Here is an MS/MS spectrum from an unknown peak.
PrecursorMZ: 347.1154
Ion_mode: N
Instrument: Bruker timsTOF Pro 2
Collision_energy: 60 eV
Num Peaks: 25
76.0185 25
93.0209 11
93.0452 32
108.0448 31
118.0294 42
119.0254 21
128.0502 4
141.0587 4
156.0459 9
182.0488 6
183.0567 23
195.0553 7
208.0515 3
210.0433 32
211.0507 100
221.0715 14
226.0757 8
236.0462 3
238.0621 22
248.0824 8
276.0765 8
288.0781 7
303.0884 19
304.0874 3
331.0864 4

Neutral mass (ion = [M-H]-): 347.1154 + 1.0073 = 348.1227 Da.
87 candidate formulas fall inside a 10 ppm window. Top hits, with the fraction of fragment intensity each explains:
C19H16N4O3 +1.3 ppm, 100%
C17H21N2O4P -3.5 ppm, 98%
C14H17ClN8O +3.7 ppm, 98%
C13H17N8O2P +4.2 ppm, 100%
Rather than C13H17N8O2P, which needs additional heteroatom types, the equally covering C19H16N4O3 is selected (+1.3 ppm, RDBE 14).
My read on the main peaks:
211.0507 C12H7N2O2-, loss of C7H8N2O
210.0433 C12H6N2O2-, loss of C7H9N2O
183.0567 C11H7N2O-, loss of C8H8N2O2
118.0294 C7H4NO-, loss of C12H11N3O2
108.0448 C6H6NO-, loss of C13H9N3O2
93.0452 C5H5N2-, loss of C14H10N2O3
76.0185 C5H2N-, loss of C14H13N3O3
Structure: c1(NC(=O)c2ccc(OC)nc2)ccc(C(=O)Nc2cccnc2)cc1 (C19H16N4O3).
